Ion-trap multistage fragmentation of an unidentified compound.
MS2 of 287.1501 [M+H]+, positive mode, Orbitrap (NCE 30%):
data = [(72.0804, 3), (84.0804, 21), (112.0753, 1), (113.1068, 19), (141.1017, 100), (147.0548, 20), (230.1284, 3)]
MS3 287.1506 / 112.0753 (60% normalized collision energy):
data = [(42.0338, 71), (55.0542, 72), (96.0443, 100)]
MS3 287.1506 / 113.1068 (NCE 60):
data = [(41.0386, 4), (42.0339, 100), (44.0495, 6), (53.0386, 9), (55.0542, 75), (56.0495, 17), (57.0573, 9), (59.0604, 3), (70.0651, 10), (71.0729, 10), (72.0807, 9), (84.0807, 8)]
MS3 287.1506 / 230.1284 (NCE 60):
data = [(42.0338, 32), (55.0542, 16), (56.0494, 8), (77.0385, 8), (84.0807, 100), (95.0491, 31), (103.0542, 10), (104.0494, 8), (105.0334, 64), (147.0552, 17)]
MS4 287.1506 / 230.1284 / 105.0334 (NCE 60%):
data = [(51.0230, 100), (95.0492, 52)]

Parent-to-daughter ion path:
C15H19N4O2+, minus C9H9N3O gives C6H10NO+
C15H19N4O2+, minus C9H6N2O2 gives C6H13N2+
C15H19N4O2+, minus C2H3NO gives C13H16N3O+
{"formula": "C15H18N4O2", "smiles": "CC1(C)CNC(=O)C1NCc1nnc(-c2ccccc2)o1"}
